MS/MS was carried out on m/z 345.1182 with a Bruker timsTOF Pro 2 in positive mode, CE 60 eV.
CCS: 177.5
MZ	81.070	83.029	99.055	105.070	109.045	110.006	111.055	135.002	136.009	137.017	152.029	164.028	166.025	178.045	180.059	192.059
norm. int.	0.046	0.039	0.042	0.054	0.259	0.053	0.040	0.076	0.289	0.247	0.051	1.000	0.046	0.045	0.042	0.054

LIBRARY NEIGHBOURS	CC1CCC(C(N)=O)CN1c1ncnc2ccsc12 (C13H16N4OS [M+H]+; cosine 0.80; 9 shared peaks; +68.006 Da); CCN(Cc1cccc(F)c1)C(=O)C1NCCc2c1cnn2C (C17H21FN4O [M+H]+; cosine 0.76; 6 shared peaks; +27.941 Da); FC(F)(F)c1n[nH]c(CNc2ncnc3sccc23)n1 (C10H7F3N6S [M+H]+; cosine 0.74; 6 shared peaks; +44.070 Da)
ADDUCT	[M+H]+
FORMULA	C17H17FN4OS
DIAGNOSTIC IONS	109.045 = fluorobenzyl
RDBE	11
SMILES	C(C)N(CC(=O)NCc1ccc(F)cc1)c1ncnc2ccsc12
